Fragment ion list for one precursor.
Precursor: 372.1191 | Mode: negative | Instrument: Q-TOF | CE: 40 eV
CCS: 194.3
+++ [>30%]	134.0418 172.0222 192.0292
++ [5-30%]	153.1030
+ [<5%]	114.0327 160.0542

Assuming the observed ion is [M-H]-, M is 372.1191 + 1.0073 = 373.1264 Da.
formula_candidates=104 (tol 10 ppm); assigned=C19H20FN3O2S; error=+0.9 ppm; rdbe=11
Fragment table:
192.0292 C10H7FNS-, loss of C9H12N2O2
172.0222 C10H6NS-, loss of C9H13FN2O2
153.1030 C8H13N2O-, loss of C11H6FNOS
Give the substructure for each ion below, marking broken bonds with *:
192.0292 *c1cnc(Cc2ccccc2F)s1
172.0222 *c1cnc(Cc2ccccc2*)s1
153.1030 *N1CCCC1C(=O)NC1CC1
The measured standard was N-cyclopropyl-1-{2-[(2-fluorophenyl)methyl]-1,3-thiazole-5-carbonyl}pyrrolidine-2-carboxamide (C19H20FN3O2S), SMILES O=C(NC1CC1)C1CCCN1C(=O)c1cnc(Cc2ccccc2F)s1.
